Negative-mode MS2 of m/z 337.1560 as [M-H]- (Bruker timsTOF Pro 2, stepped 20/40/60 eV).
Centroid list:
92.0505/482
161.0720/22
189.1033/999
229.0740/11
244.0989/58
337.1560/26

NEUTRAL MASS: 338.1630
PRECURSOR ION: C20H21N2O3-
FRAGMENTS: 244.0989 C14H14NO3-; 189.1033 C11H13N2O-; 92.0505 C6H6N-
FORMULA: C20H22N2O3
RDBE: 11
GROUPS: amide; methoxy; benzene ring; pyrrolidine
SMILES: COc1cccc(CC(=O)N2CCCC2C(=O)Nc2ccccc2)c1
